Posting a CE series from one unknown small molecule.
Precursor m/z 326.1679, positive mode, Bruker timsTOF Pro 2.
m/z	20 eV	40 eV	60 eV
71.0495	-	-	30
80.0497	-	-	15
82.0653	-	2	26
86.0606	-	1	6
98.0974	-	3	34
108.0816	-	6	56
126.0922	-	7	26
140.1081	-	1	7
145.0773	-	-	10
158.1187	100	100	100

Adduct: [M+H]+
Fragments: 158.1187 C8H16NO2+, 126.0922 C7H12NO+, 98.0974 C6H12N+, 82.0653 C5H8N+, 80.0497 C5H6N+, 71.0495 C4H7O+
Formula: C16H21F2N3O2
Smiles: COCC1CC(O)CN1C(C)c1nc2ccccc2n1C(F)F
